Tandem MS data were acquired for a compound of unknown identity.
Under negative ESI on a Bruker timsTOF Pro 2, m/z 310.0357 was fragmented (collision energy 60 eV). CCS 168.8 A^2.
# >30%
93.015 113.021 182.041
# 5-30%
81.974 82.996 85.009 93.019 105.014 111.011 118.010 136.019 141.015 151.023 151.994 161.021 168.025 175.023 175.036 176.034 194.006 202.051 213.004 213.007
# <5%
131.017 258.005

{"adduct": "[M-H]-", "formula": "C14H11F2NO3S", "smiles": "COC(=O)C(NC(=O)c1ccsc1)c1cc(F)ccc1F"}
